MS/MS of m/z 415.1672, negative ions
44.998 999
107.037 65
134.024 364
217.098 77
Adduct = [M+HCOO]-
Neutral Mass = 370.1693
Candidate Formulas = C18H28Cl2N4 (-0.3 ppm), C21H23FN2O3 (-0.7 ppm), C22H27O3P (-2.1 ppm), C18H24F2N2O4 (-3.8 ppm); 36 CHNOPSFCl formulas within 5 ppm
Formula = C21H23FN2O3
Fragments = 217.098 C12H13N2O2-; 134.024 C7H4NO2-; 107.037 C6H5NO-; 44.998 CHO2-
Smiles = CC(c1ccccc1F)N1CCC(C(=O)Nc2ccc3c(c2)OCO3)CC1
Instrument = Orbitrap ID-X
Collision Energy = 60% (normalized)
